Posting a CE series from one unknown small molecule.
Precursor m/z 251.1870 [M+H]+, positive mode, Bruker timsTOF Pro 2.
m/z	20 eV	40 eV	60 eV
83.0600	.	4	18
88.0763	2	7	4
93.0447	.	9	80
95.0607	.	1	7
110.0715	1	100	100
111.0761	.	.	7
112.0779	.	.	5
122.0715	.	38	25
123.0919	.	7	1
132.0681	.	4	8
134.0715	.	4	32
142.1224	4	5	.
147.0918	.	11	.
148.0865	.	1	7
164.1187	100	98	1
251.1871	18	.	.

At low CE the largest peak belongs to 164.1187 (C9H14N3+); by high CE, 110.0715 (C5H8N3+) is largest.
Formula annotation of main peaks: 164.1187 C9H14N3+, 147.0918 C9H11N2+, 122.0715 C6H8N3+, 110.0715 C5H8N3+, 93.0447 C5H5N2+, 83.0600 C4H7N2+. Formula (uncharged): C13H22N4O. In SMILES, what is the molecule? O1CCN(C(C)(C)CNc2ncc(C)cn2)CC1.
